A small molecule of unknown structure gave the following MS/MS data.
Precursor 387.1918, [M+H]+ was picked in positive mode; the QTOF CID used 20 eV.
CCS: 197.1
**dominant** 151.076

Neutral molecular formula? C21H26N2O5
Canonical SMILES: COc1ccc(CN(C)C(C)C(=O)Nc2ccc3c(c2)OCCO3)c(OC)c1
